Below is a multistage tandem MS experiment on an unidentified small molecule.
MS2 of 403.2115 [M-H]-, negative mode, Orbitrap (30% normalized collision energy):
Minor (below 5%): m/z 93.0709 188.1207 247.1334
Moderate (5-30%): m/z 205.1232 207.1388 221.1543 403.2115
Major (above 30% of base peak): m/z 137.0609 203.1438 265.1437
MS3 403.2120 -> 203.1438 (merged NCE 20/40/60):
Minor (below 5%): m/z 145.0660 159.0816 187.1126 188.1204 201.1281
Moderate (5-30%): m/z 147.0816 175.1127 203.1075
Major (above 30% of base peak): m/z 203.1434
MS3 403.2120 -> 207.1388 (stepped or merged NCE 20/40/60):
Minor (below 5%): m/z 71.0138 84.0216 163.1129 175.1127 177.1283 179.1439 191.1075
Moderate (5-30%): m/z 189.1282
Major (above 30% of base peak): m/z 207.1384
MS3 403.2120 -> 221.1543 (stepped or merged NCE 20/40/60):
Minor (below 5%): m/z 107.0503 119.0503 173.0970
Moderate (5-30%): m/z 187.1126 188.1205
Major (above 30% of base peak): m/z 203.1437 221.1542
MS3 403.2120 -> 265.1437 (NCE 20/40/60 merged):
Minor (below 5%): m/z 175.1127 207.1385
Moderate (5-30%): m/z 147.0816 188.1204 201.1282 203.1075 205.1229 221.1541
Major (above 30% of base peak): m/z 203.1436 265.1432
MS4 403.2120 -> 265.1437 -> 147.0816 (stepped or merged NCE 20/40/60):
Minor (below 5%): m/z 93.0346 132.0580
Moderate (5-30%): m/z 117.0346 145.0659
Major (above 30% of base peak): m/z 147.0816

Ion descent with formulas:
C23H31O6- -(C9H12O5)-> C14H19O-
C23H31O6- -(C10H12O4)-> C13H19O2-
C23H31O6- -(C9H10O4)-> C14H21O2-
C23H31O6- -(C8H10O2)-> C15H21O4- -(C5H10O3)-> C10H11O-
Which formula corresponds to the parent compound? C23H32O6. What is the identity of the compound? Ustusoic acid A. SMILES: CC=CC=CC=CC(=O)OC1C=C(CO)C(O)(C(=O)O)C2(C)CCCC(C)(C)C12. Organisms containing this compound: Aspergillus ustus.
